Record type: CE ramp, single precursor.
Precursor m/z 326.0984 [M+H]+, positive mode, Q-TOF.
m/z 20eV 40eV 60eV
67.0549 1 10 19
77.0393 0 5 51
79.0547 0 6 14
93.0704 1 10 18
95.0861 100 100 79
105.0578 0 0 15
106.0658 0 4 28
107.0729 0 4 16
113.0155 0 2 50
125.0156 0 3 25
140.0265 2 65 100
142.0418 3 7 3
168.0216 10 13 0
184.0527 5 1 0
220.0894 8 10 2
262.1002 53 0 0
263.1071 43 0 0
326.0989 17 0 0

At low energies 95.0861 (C7H11+) dominates the spectrum; 140.0265 (C7H7ClN+) does so at high energies.
- Peak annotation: 262.1002 C15H17ClNO+, 220.0894 C13H15ClN+, 168.0216 C8H7ClNO+, 140.0265 C7H7ClN+, 125.0156 C7H6Cl+, 113.0155 C6H6Cl+, 107.0729 C7H9N+, 106.0658 C7H8N+
- State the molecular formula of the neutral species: C16H20ClNO2S
- SMILES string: C(=O)(CC1=CCCCC1)Nc1ccc(Cl)c(CS(C)=O)c1
